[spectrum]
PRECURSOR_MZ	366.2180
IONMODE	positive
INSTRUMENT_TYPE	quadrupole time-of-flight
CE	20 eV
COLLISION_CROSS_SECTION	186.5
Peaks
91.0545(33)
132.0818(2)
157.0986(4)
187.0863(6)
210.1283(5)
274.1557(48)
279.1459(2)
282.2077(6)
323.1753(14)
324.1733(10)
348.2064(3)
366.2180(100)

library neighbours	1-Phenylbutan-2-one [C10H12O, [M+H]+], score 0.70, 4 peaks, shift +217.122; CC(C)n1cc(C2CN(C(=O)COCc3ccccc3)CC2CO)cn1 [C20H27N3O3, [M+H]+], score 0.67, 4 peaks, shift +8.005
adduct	[M+H]+
formula	C22H27N3O2
fragments	324.1733 C19H22N3O2+, 323.1753 C20H23N2O2+, 274.1557 C15H20N3O2+, 187.0863 C11H11N2O+, 157.0986 C7H13N2O2+, 91.0545 C7H7+
neutral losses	C3H6 (propene) to 324.1733; C7H8 (toluene) to 274.1557
diagnostic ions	91.0545 = benzyl/tropylium
rdbe	11
smiles	CC(C)N(Cc1ccccc1)C(=O)C(=O)N1CCN(c2ccccc2)CC1
